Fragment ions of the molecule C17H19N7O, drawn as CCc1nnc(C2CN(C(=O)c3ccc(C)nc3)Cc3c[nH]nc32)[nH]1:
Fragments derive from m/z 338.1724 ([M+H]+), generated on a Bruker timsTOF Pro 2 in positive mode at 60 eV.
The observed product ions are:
Big peaks (>30%): m/z 92.0501 / 175.0989 / 202.1095
Mid-size peaks (5-30%): m/z 105.0451 / 159.0800 / 119.0611 / 130.0408
Collision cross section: 180.9
